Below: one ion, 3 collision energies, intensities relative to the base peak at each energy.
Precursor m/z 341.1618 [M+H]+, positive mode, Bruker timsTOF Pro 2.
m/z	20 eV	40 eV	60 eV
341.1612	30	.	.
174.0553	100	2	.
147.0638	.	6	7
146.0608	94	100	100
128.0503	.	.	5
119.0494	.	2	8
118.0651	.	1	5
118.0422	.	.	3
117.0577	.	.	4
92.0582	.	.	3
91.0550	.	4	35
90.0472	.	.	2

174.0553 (C10H8NO2+) dominates at low energy and 146.0608 (C9H8NO+) at high energy.
1. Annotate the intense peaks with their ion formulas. 174.0553 C10H8NO2+; 146.0608 C9H8NO+; 91.0550 C7H7+
2. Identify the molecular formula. C18H20N4O3
3. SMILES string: O=C(CN1Cc2ccccc2C1=O)NC1CCCC1Oc1cn[nH]c1
